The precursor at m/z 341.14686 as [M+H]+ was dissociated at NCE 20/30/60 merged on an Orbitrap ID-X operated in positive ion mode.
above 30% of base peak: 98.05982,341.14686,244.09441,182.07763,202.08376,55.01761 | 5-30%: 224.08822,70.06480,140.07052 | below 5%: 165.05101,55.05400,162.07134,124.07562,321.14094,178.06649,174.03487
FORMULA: C17H19F3N2O2
SMILES: O=C1CCCC(CC(=O)N2CCc3cccc(C(F)(F)F)c3C2)N1
